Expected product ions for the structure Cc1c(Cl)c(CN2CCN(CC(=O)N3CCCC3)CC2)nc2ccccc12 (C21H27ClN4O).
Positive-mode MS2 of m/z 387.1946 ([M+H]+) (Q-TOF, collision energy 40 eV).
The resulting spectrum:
strong (>30%): 97.076 [C5H9N2+] 98.084 [C5H10N2+] 111.092 [C6H11N2+] 231.069 [C13H12ClN2+] 233.085 [C13H14ClN2+] 245.085 [C14H14ClN2+] 288.126 [C16H19ClN3+]
medium (5-30%): 84.081 [C5H10N+] 178.042 [C10H9ClN+] 190.043 [C11H9ClN+] 210.160 [C11H20N3O+] 216.058 [C13H11ClN+] 219.069 [C12H12ClN2+] 234.082 271.099 [C16H16ClN2+] 387.194 [C21H28ClN4O+]
